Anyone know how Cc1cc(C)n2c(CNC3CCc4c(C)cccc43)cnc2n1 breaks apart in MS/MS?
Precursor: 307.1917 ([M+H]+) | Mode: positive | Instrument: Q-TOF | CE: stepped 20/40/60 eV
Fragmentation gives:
- 91.0546 (4) C7H7+;
- 107.0608 (6);
- 121.0762 (3);
- 131.0860 (14) C10H11+;
- 147.0795 (2) C8H9N3+;
- 148.0876 (100) C8H10N3+;
- 160.0874 (8) C9H10N3+;
- 162.1029 (4) C9H12N3+;
- 307.1924 (56) C19H23N4+
